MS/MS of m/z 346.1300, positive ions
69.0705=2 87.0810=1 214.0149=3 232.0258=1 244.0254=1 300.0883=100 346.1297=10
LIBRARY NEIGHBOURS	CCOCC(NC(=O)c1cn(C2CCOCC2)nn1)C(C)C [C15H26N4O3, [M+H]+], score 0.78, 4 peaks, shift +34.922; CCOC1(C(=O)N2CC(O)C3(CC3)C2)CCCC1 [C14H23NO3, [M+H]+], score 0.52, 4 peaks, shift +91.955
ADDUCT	[M+H]+
FORMULA	C13H22F3NO4S
NEUTRAL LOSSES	C2H6O (ethanol) to 300.0883
SMILES	CCOCC(NC(=O)C1CS(=O)(=O)CC1C(F)(F)F)C(C)C
INSTRUMENT	Bruker timsTOF Pro 2
COLLISION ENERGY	20 eV
CCS	170.5
